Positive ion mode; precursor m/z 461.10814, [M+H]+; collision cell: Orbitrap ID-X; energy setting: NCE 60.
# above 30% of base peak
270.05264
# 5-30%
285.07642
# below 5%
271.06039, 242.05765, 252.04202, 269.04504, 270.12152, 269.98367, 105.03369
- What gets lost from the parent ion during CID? C6H8O6 (an anhydro-hexuronic acid) to 285.07642
- Empirical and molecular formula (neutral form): C22H20O11
- Annotated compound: Wogonoside
- Any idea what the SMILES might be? COc1c(OC2OC(C(=O)O)C(O)C(O)C2O)cc(O)c2c(=O)cc(-c3ccccc3)oc12
